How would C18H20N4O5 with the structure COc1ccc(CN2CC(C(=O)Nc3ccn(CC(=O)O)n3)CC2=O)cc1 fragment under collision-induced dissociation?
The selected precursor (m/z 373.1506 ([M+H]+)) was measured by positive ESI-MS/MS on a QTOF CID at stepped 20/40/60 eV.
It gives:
abundant (30-100%): m/z 121.065 [C8H9O+]
less abundant (5-30%): m/z 265.094 [C11H13N4O4+] / 190.062 [C9H8N3O2+]
low abundance (0-5%): m/z 236.067 [C10H10N3O4+] / 91.055 [C7H7+] / 77.039 [C6H5+] / 78.046 [C6H6+]
Ion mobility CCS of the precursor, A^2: 185.8
